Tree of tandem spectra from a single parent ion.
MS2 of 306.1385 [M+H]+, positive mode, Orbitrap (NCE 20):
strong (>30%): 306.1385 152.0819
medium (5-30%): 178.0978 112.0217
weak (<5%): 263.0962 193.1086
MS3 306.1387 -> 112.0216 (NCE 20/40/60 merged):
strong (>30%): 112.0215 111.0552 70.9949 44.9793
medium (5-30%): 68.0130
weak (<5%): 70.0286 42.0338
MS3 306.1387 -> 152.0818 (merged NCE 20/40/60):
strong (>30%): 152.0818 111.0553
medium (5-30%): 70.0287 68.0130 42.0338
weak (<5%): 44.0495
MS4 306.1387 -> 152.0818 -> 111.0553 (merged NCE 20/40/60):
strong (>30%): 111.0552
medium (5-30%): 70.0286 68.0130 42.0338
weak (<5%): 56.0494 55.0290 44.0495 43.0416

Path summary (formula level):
C14H20N5OS+ -(C9H14N4O)-> C5H6NS+
C14H20N5OS+ -(C7H10N2S)-> C7H10N3O+ -(C2H3N)-> C5H7N2O+
- Formula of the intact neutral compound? C14H19N5OS
- What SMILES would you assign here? COc1cc(N2CCN(Cc3csc(C)n3)CC2)ncn1
